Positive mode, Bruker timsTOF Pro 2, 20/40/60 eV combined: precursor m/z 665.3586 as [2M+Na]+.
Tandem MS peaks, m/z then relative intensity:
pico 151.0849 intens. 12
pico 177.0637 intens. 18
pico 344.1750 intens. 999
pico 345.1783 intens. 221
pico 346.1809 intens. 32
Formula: C17H24FN3O2
Fragments: 344.1750 C17H24FN3NaO2+
Rdbe: 7
Smiles: CC(C)(CNC(=O)NC1CCCCNC1=O)c1ccc(F)cc1
